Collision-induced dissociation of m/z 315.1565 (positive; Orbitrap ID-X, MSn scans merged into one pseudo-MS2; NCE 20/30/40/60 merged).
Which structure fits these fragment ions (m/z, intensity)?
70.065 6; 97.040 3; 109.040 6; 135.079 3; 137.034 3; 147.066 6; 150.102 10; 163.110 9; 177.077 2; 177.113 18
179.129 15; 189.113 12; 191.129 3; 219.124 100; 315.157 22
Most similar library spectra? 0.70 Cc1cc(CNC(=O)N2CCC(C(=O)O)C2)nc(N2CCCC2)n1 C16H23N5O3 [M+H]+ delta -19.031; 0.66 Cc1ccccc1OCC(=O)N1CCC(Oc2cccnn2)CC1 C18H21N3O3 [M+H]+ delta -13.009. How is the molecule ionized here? [M+H]+. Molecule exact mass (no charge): 314.1491. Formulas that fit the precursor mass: C15H18N6O2 (+0.3 ppm), C13H27ClO6 (-1.3 ppm), C12H22ClF3N4 (+2.3 ppm), C13H28FO3PS (+3.6 ppm); 20 CHNOPSFCl formulas within 5 ppm. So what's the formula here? C15H18N6O2. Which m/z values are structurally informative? 70.065 = pyrrolinium (proline/pyrrolidine immonium). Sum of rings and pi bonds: 10. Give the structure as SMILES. O=C(COc1ncccn1)NCc1nccc(N2CCCC2)n1.
